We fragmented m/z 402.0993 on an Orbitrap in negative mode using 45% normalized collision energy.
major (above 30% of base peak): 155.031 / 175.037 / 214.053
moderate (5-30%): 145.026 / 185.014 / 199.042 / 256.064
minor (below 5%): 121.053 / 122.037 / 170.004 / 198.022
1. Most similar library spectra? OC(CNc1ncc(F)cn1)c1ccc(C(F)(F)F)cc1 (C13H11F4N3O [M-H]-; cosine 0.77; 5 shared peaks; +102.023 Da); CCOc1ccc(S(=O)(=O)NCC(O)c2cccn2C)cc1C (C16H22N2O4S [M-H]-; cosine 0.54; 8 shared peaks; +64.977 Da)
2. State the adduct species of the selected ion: [M-H]-
3. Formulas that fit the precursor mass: C18H20F3NO4S (+0.2 ppm), C16H17N7O4S (+0.8 ppm), C13H21ClF3N5O2S (+2.3 ppm), C13H24ClFN3O6P (-2.4 ppm), C13H24ClF2N5OS2 (-3.2 ppm); 83 CHNOPSFCl formulas within 5 ppm
4. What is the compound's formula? C18H20F3NO4S
5. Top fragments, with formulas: 256.064 C11H14NO4S-, 214.053 C9H12NO3S-, 199.042 C9H11O3S-, 198.022 C8H8NO3S-
6. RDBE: 8
7. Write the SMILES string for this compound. CCOc1ccc(S(=O)(=O)NCC(O)c2ccc(C(F)(F)F)cc2)cc1C
